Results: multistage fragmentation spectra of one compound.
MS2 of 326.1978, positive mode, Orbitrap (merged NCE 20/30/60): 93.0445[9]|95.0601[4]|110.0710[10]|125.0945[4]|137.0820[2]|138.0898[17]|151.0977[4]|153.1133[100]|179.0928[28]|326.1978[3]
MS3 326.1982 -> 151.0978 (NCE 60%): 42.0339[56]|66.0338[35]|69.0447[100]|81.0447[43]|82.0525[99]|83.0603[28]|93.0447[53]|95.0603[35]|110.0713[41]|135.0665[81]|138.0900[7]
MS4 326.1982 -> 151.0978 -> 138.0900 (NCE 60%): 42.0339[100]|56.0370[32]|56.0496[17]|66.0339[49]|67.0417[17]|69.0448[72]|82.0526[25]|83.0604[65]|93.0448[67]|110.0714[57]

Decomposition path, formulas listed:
C18H24N5O+ -(C11H13NO)-> C7H11N4+ -(CH)-> C6H10N4+
{"adduct": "[M+H]+", "formula": "C18H23N5O", "smiles": "Cc1cc(NC(=O)NC2Cc3ccccc3C2C)c(N(C)C)nn1"}
